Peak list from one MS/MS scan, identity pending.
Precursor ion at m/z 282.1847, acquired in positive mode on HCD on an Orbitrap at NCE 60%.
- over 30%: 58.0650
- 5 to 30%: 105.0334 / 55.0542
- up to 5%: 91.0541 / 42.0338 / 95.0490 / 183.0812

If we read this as [M+H]+, the neutral should be 282.1847 - 1.0073 = 281.1774 Da.
6 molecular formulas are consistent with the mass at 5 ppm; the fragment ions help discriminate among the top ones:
C11H27N3O3S +0.4 ppm, 83%
C19H23NO -1.9 ppm, 100%
C14H23F4N +2.7 ppm, 83%
C11H25ClFN5 -2.9 ppm, 97%
C12H20FN7 +3.6 ppm, 85%
Checked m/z 95.0490 again - fits C6H7O+ under C19H23NO, nothing fits under C11H25ClFN5.
Going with C19H23NO here - most fragments fit it, -1.9 ppm off, RDBE 9.
The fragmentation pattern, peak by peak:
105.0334 C7H5O+, loss of C12H19N
91.0541 C7H7+, loss of C12H17NO
58.0650 C3H8N+, loss of C16H16O; dimethyliminium
55.0542 C4H7+, loss of C15H17NO
Substructure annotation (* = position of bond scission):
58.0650 *CN(C)C
On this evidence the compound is Blarcamesine (C19H23NO), SMILES CN(C)CC1CCOC1(c1ccccc1)c1ccccc1.
Class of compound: Diphenylmethanes
